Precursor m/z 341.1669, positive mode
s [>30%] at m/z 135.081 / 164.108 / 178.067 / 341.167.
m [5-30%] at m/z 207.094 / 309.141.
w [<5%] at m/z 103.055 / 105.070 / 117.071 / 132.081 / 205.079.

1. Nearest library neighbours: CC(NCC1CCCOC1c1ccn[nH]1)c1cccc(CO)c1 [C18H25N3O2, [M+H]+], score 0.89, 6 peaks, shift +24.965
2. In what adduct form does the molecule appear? [M+H]+
3. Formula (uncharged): C20H21FN2O2
4. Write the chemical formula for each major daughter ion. 309.141 C19H18FN2O+, 207.094 C11H12FN2O+, 178.067 C10H9FNO+
5. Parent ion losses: CH4O (methanol) to 309.141
6. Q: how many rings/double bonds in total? 11
7. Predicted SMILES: COCC(NCCc1coc(-c2ccc(F)cc2)n1)c1ccccc1
8. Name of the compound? {2-[2-(4-fluorophenyl)-1,3-oxazol-4-yl]ethyl}(2-methoxy-1-phenylethyl)amine
9. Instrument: Bruker timsTOF Pro 2
10. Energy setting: 20 eV
11. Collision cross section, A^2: 179.0
